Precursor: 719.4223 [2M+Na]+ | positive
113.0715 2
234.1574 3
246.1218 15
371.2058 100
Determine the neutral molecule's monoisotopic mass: 348.2161. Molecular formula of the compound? C18H28N4O3. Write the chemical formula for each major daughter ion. 371.2058 C18H28N4NaO3+, 246.1218 C11H17N3NaO2+. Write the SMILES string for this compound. c1c(C(=O)N2CCN(C(=O)NC3CCCCC3)CC2)noc1C(C)C. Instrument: Bruker timsTOF Pro 2. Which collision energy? 60 eV. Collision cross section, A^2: 264.4.
